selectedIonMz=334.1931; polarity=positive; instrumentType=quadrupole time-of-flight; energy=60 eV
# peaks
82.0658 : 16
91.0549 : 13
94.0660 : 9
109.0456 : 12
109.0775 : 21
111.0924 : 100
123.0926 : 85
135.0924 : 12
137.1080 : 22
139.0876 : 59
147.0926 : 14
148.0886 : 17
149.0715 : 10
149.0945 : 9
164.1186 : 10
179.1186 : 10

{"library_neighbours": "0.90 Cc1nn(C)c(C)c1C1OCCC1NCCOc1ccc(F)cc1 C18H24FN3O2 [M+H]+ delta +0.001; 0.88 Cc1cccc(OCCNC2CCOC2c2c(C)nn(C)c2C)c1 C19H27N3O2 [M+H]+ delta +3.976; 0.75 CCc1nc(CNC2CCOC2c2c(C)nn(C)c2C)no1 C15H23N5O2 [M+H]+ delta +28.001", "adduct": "[M+H]+", "formula": "C18H24FN3O2", "fragments": "111.0924 C6H11N2+; 109.0456 C7H6F+; 82.0658 C5H8N+", "diagnostic_ions": "109.0456 = fluorobenzyl", "smiles": "O(CCNC1CCOC1c1c(C)nn(C)c1C)c1ccccc1F"}
